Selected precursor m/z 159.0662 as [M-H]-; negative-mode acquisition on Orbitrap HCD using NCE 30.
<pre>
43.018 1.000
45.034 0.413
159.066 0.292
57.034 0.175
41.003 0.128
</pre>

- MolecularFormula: C7H12O4
- Main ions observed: 57.034 C3H5O-, 45.034 C2H5O-, 43.018 C2H3O-, 41.003 C2HO-
- Give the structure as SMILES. CCOC1(C(=O)O)CCOC1
